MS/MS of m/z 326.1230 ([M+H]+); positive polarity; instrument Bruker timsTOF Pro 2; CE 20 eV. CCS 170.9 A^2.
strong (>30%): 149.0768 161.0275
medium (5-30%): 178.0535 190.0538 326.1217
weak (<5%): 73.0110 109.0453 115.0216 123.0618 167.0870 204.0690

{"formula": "C16H20FNO3S", "smiles": "CC1(c2cccc(F)c2)CC1NC(=O)C1(C)CCCS1(=O)=O", "name": "N-[2-(3-fluorophenyl)-2-methylcyclopropyl]-2-methyl-1,1-dioxo-1lambda6-thiolane-2-carboxamide"}
